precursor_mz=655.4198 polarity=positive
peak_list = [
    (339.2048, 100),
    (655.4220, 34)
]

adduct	[2M+Na]+
formula	C19H28N2O2
precursor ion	C38H56N4NaO4+
fragments	339.2048 C19H28N2NaO2+
instrument	Bruker timsTOF Pro 2
collision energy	20 eV
ccs	261.7
